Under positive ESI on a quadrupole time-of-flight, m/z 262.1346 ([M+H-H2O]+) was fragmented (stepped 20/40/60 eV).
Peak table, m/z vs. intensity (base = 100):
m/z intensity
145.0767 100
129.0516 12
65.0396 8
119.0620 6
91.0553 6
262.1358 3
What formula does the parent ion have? C17H16N3+
Which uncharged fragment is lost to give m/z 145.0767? C8H7N
Determine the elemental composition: C17H17N3O
Index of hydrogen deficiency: 11
Which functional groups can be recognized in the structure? amide; benzene ring; imidazole
Resolved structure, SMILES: Cc1cccc(C(=O)NCCc2nc3ccccc3[nH]2)c1
